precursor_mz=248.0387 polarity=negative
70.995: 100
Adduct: [M-H]-
Candidate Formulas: C12H11NO3S (0.0 ppm), C6H10F3NO6 (-0.2 ppm), C6H12N5O2PS (+4.2 ppm); 11 CHNOPSFCl formulas within 5 ppm
Formula: C12H11NO3S
Rdbe: 8
Smiles: COc1cccc(-c2nc(C)c(C(=O)O)s2)c1
Instrument: Orbitrap ID-X
Collision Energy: 60% (normalized)
